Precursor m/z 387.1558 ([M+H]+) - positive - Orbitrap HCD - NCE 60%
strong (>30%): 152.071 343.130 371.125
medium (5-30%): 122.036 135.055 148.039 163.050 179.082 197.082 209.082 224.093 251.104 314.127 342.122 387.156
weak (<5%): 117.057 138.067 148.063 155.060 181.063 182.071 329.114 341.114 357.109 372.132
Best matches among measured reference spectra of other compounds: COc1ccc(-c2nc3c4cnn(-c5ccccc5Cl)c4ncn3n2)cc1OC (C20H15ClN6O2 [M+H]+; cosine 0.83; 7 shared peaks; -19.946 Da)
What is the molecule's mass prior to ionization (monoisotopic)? 386.1491
Formulas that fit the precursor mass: C16H19ClN10 (+0.7 ppm), C21H18N6O2 (-1.6 ppm), C12H23F5N2O6 (+2.3 ppm), C17H26ClF3O4 (+3.5 ppm), C19H31O2PS2 (-4.6 ppm); 58 CHNOPSFCl formulas within 5 ppm
Formula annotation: C21H18N6O2
Ion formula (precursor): C21H19N6O2+
Major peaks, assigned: 371.125 C20H15N6O2+, 357.109 C19H13N6O2+, 343.130 C19H15N6O+, 329.114 C18H13N6O+, 251.104 C13H11N6+, 138.067 C8H10O2+, 122.036 C7H6O2+
Unsaturation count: 16
2D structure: COc1ccc(-c2nc3c4cnn(-c5ccccc5C)c4ncn3n2)cc1OC
